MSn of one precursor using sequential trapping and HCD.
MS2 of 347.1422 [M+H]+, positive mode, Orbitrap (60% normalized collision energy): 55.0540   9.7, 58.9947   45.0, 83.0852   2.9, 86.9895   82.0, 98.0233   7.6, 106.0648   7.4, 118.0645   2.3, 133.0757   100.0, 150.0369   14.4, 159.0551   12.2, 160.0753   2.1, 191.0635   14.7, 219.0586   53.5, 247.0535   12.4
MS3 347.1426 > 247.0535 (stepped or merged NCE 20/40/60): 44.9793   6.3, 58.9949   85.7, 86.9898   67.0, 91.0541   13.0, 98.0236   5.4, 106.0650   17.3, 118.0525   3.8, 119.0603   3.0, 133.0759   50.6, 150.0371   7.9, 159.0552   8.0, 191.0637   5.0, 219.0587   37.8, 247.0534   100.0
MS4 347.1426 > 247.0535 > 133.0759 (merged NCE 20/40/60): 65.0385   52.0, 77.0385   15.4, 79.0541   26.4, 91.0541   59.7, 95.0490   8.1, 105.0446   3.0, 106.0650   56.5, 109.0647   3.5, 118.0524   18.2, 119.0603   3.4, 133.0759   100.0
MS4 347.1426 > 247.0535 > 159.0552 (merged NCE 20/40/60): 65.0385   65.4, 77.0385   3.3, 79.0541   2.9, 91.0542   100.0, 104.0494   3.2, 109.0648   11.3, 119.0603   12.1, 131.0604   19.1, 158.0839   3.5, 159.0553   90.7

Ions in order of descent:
C18H23N2O3S+ -(C6H12O)-> C12H11N2O2S+ -(C4H2O2S)-> C8H9N2+
C18H23N2O3S+ -(C6H12O)-> C12H11N2O2S+ -(C3H4OS)-> C9H7N2O+
- Molecular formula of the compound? C18H22N2O3S
- What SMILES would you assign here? Cc1ccc(N=C2SC(CC(=O)O)C(=O)N2C2CCCCC2)cc1
